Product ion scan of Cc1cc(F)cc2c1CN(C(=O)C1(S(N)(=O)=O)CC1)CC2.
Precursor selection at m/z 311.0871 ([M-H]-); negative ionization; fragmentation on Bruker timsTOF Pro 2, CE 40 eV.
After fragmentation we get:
61.9699:3[NOS-] 63.9632:2[O2S-] 78.9730:9[HNO2S-] 79.9812:98[H2NO2S-] 120.0127:100[C3H6NO2S-]
CCS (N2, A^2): 169.5
